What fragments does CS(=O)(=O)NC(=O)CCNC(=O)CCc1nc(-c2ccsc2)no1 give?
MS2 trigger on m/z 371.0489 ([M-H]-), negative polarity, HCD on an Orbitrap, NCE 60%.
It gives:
mz,intensity
41.9981,21
76.9697,4
78.9728,12
93.9963,100
123.0016,3
165.0332,8
